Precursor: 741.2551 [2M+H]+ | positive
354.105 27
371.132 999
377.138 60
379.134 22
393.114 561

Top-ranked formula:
C19H16F2N4O2
What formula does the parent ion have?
C38H33F4N8O4+
Hydrogen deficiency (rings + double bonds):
13
Instrument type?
Bruker timsTOF Pro 2
Which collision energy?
20 eV
Collision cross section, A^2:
262.7
